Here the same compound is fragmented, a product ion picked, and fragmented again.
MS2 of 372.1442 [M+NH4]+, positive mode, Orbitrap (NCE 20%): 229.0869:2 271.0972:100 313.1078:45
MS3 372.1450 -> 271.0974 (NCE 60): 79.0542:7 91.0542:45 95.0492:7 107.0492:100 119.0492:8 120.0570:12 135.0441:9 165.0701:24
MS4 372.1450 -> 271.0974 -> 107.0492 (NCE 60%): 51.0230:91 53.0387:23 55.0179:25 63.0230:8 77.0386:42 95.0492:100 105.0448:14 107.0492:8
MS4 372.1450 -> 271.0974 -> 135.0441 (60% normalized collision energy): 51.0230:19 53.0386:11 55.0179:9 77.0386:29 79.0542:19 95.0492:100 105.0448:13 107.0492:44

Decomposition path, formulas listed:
C20H22NO6+ -(C4H7NO2)-> C16H15O4+ -(C9H8O3)-> C7H7O+
C20H22NO6+ -(C4H7NO2)-> C16H15O4+ -(C8H8O2)-> C8H7O2+
FORMULA: C20H18O6
SMILES: CC(=O)Oc1ccc(C=Cc2cc(OC(C)=O)cc(OC(C)=O)c2)cc1
NAME: triacetylresveratrol
